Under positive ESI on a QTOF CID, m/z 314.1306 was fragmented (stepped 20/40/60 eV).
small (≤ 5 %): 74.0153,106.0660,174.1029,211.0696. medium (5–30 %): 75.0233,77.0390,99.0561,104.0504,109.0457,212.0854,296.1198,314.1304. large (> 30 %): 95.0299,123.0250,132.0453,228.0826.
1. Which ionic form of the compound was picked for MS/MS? [M+H]+
2. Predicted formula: C17H16FN3O2
3. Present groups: amide, urea, benzene ring, aryl fluoride
4. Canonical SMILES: O=C(Nc1ccccc1CN1CCNC1=O)c1cccc(F)c1
5. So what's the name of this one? 3-fluoro-N-{2-[(2-oxoimidazolidin-1-yl)methyl]phenyl}benzamide
